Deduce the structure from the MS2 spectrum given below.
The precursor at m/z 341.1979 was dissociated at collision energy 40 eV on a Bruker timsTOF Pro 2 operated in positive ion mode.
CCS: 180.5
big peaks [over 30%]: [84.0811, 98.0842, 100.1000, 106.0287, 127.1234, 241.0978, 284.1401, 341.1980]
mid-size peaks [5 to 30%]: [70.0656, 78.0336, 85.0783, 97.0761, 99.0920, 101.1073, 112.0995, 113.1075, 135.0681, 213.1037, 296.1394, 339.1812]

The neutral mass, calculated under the [M+H]+ assumption, is 341.1979 - 1.0073 = 340.1906 Da.
Taking C19H24N4O2 from the 39 candidates at 10 ppm (+2.1 ppm error, RDBE 10).
Here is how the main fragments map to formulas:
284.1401 C16H18N3O2+, loss of C3H7N
241.0978 C14H13N2O2+, loss of C5H12N2
127.1234 C7H15N2+, loss of C12H10N2O2
106.0287 C6H4NO+, loss of C13H21N3O
101.1073 C5H13N2+, loss of C14H12N2O2
100.1000 C5H12N2+, loss of C14H13N2O2
98.0842 C5H10N2+, loss of C14H15N2O2
84.0811 C5H10N+, loss of C14H15N3O2
70.0656 C4H8N+, loss of C15H17N3O2
Putative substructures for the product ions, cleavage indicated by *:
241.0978 *CCOc1ccc(NC(=O)c2ccncc2)cc1
127.1234 *CCN1CCN(C)CC1
106.0287 *C(=O)c1ccncc1
101.1073 *N1CCN(C)CC1
Assigned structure CN1CCN(CCOc2ccc(NC(=O)c3ccncc3)cc2)CC1; molecular formula C19H24N4O2.
